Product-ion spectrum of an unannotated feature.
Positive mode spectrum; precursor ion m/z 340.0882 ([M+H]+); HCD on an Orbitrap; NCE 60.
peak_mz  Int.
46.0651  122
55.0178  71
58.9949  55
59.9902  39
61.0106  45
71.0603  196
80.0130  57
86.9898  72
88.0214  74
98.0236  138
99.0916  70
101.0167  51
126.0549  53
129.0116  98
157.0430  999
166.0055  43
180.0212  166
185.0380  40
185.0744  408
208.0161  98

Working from [M+H]+: M = 340.0882 - 1.0073 = 339.0809 Da.
Taking C15H18ClN3O2S from the 49 candidates at 5 ppm (+0.3 ppm error, RDBE 8).
Breaking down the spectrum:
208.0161 C10H7ClNO2+, loss of C5H12N2S
185.0744 C8H13N2OS+, loss of C7H6ClNO
180.0212 C9H7ClNO+, loss of C6H12N2OS
157.0430 C6H9N2OS+, loss of C9H10ClNO
98.0236 C4H4NO2+, loss of C11H15ClN2S
71.0603 C3H7N2+, loss of C12H12ClNO2S
46.0651 C2H8N+, loss of C13H11ClN2O2S
The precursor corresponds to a C15H18ClN3O2S species with structure CCN=C1SC(C(=O)Nc2ccc(Cl)cc2)CC(=O)N1CC.
